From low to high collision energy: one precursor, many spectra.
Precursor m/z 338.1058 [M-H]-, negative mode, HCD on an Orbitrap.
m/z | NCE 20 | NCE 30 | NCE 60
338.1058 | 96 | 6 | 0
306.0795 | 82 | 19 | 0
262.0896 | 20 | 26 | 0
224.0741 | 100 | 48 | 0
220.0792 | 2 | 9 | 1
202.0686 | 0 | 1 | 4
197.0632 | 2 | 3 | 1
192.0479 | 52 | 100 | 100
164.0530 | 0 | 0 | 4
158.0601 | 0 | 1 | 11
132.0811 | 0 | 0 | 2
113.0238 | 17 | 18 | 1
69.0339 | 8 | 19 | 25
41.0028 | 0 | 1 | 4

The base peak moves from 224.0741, C11H14NO2S-, at the lowest energy to 192.0479, C10H10NOS-, at the highest.
fragments	306.0795 C15H16NO4S-; 262.0896 C14H16NO2S-; 224.0741 C11H14NO2S-; 192.0479 C10H10NOS-; 113.0238 C5H5O3-; 69.0339 C4H5O-
formula	C16H21NO5S
smiles	COC(=O)c1c(NC(=O)CCCC(=O)O)sc2c1CCCCC2
